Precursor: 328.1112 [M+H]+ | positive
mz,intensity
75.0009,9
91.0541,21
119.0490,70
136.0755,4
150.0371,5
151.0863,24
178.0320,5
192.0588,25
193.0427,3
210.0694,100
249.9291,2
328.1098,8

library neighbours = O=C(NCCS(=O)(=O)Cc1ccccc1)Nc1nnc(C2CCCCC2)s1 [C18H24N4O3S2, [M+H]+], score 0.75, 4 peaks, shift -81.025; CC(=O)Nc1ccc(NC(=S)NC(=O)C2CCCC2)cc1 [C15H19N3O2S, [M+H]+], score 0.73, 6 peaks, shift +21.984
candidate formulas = C16H19ClFNO3 (+0.5 ppm), C17H17N3O2S (-0.7 ppm), C15H11F2N7 (-1.5 ppm), C13H20ClF2NO4 (-3.0 ppm); 29 CHNOPSFCl formulas within 5 ppm
formula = C17H17N3O2S
groups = amide; benzene ring
smiles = Cc1cccc(C(=O)NC(=S)NNC(=O)Cc2ccccc2)c1
instrument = Orbitrap ID-X
collision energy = 15% (normalized)
